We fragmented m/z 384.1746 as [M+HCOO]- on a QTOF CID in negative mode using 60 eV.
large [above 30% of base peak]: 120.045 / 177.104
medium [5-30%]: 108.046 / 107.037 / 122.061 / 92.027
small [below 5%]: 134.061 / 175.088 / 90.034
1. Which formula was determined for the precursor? C18H24F2N3O4-
2. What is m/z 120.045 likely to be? C7H6NO-
3. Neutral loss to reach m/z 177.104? C8H11F2NO3
4. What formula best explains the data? C17H23F2N3O2
5. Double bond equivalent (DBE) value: 7
6. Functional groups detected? phenol; aniline nitrogen; urea; benzene ring; piperazine
7. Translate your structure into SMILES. O=C(NC1CCCC(F)(F)C1)N1CCN(c2cccc(O)c2)CC1
